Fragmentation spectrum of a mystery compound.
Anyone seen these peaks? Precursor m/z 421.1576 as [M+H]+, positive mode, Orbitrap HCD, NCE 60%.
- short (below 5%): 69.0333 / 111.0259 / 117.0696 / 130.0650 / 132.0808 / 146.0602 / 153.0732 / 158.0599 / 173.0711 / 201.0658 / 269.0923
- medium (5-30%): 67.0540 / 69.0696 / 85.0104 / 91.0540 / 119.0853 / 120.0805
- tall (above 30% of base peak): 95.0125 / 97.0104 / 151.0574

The [M+H]+ assignment implies a neutral mass of 421.1576 - 1.0073 = 420.1503 Da.
5 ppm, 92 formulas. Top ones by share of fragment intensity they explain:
C14H22F2N8O3S -0.1 ppm, 100%
C24H24N2O3S -1.0 ppm, 100%
C19H24F4N2O2S +2.1 ppm, 100%
Result: C24H24N2O3S (-1.0 ppm, RDBE 14). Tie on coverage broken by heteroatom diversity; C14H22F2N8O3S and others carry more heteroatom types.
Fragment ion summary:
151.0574 C9H11S+, loss of C15H14N2O3
119.0853 C9H11+, loss of C15H14N2O3S
97.0104 C5H5S+, loss of C19H20N2O3
95.0125 C5H3O2+, loss of C19H22N2OS
91.0540 C7H7+, loss of C17H18N2O3S; benzyl/tropylium
85.0104 C4H5S+, loss of C20H20N2O3
67.0540 C5H7+, loss of C19H18N2O3S
Portions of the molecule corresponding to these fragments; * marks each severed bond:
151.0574 *C1(c2cccs2)CCCC1
95.0125 *C(=O)c1ccco1
85.0104 *c1cccs1
67.0540 *C1(*)CCCC1
Final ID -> O=C(c1ccco1)N1CCc2ccc(NC(=O)C3(c4cccs4)CCCC3)cc2C1 | C24H24N2O3S
Heads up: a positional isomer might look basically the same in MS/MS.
